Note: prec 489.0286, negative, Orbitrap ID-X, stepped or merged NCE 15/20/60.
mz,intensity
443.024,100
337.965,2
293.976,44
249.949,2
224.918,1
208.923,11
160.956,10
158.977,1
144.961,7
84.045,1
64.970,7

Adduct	[M+HCOO]-
Formula	C18H18Cl2N2O5S
Smiles	c1(S(=O)(=O)N2CCOCC2)cc(C(=O)Nc2ccc(OC)cc2)c(Cl)cc1Cl
